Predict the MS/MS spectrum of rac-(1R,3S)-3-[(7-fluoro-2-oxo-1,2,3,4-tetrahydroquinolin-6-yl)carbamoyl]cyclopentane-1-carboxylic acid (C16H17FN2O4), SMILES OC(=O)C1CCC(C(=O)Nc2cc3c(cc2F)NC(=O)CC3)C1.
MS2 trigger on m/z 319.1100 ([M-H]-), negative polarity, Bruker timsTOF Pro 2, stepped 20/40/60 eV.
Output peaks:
mz,intensity
151.0316,6
178.0552,12
179.0628,80
187.0516,4
213.0675,24
255.1147,36
299.1041,37
319.1099,100
Collision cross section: 180.0
